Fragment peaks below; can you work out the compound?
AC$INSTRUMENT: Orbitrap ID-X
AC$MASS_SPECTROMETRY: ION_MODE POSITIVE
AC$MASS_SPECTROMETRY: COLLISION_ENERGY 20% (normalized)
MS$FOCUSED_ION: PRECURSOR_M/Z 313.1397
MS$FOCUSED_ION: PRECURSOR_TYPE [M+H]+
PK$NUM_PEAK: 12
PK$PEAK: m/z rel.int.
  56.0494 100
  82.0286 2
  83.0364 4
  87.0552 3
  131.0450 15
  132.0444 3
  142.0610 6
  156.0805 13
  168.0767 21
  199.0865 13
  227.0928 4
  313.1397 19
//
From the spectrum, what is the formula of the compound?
C15H16N6O2
Please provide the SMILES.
O=C1NCCN1C(=O)N1CC(n2cc(-c3ccccc3)nn2)C1
